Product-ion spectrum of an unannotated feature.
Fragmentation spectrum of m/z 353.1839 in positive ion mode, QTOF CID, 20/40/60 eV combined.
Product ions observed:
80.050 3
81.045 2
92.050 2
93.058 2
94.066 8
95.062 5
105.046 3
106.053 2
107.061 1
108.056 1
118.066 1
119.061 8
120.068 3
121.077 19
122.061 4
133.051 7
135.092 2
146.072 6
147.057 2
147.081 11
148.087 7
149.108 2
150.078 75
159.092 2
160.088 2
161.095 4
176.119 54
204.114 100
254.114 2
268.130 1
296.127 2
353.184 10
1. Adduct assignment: [M+H]+
2. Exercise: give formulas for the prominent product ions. 204.114 C11H14N3O+; 176.119 C10H14N3+; 150.078 C6H8N5+
3. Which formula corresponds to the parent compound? C17H20N8O
4. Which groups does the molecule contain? lactam; aniline nitrogen; pyrazole; pyrimidine
5. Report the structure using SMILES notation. Cn1nccc1C1C(Nc2ncnc3c2cnn3C)CC(=O)N1C1CC1
